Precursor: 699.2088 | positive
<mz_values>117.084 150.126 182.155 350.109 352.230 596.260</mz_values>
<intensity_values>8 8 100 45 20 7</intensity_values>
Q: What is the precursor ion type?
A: [2M+H]+
Q: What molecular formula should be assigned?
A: C17H17ClFN3O2
Q: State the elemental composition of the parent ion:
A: C34H35Cl2F2N6O4+
Q: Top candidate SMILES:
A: O=C(c1ccc(=O)[nH]c1)N1CCN(Cc2cc(Cl)ccc2F)CC1
Q: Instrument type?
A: Bruker timsTOF Pro 2
Q: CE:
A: 20/40/60 eV combined
Q: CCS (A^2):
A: 249.4
